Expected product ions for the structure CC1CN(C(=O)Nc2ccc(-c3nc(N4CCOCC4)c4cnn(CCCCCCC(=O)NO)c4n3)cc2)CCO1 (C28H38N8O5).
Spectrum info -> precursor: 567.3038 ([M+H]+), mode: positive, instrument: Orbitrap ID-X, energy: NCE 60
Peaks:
- (323.125 100%) C16H15N6O2+
- (448.209 37%) C23H26N7O3+
- (279.099 26%)
- (236.056 10%)
- (70.028 8%) C3H4NO+
- (55.054 6%) C4H7+
- (404.182 6%) C21H22N7O2+
- (335.123 6%)
- (102.091 5%) C5H12NO+
